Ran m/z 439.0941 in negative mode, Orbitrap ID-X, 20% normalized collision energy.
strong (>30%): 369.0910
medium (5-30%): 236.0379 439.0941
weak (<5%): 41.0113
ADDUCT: [M-H]-
NEUTRAL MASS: 440.1018
FORMULA: C20H19F3N2O4S
PRECURSOR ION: C20H18F3N2O4S-
SMILES: O=C1CCc2cc(S(=O)(=O)NCC(O)(c3ccccc3)C(F)(F)F)cc3c2N1CC3
